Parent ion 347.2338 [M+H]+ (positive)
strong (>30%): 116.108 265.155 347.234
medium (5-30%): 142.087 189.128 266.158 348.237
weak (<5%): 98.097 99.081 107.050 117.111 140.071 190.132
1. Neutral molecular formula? C20H30N2O3
2. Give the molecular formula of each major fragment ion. 265.155 C14H21N2O3+; 189.128 C13H17O+; 142.087 C7H12NO2+; 116.108 C6H14NO+
3. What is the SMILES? O=C(NCc1cccc(OC2CCCCC2)c1)N1CCC(CCO)C1
4. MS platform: Bruker timsTOF Pro 2
5. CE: 20 eV
6. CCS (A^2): 194.8
